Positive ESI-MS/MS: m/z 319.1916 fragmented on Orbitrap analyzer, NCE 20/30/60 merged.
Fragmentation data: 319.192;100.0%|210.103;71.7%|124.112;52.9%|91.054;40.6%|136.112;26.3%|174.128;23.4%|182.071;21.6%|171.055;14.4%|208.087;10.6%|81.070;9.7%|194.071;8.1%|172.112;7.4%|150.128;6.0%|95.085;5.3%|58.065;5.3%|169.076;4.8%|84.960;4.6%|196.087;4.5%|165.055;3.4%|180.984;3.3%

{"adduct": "[M+H]+", "formula": "C20H22N4", "smiles": "N#Cc1cc(N2CC(N3CC4CCCC4C3)C2)nc2ccccc12", "name": "2-(3-{octahydrocyclopenta[c]pyrrol-2-yl}azetidin-1-yl)quinoline-4-carbonitrile"}
